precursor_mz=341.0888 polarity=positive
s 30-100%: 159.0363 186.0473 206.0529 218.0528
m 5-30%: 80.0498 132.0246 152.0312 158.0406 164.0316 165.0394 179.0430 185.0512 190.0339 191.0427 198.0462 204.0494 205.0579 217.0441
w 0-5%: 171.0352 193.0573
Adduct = [M+H]+
Formula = C14H14F2N4O2S
Groups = nitrile, sulfonamide, benzene ring, pyridine, aryl fluoride
Smiles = CCS(=O)(=O)NCCNc1c(C#N)cnc2c(F)cc(F)cc12
Name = N-{2-[(3-cyano-6,8-difluoroquinolin-4-yl)amino]ethyl}ethane-1-sulfonamide
Instrument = Bruker timsTOF Pro 2
Collision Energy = 60 eV
Ccs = 172.8
